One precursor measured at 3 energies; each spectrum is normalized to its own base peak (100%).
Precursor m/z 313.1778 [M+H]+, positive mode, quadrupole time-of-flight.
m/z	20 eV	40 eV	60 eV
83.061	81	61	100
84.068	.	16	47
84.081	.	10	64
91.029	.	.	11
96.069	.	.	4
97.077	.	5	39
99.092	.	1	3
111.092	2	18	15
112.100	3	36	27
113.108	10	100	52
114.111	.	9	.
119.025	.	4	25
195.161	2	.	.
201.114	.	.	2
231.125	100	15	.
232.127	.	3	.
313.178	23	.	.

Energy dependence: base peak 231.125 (C12H15N4O+) at low CE -> 83.061 (C4H7N2+) at high CE.
Annotate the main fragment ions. 231.125 C12H15N4O+; 119.025 C6H3N2O+; 113.108 C6H13N2+; 112.100 C6H12N2+; 111.092 C6H11N2+; 97.077 C5H9N2+; 91.029 C5H3N2+; 84.081 C5H10N+. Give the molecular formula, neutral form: C16H20N6O. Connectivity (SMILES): CCN1CCN(C(=O)c2cc(C#N)c[nH]2)CC1c1nccn1C.
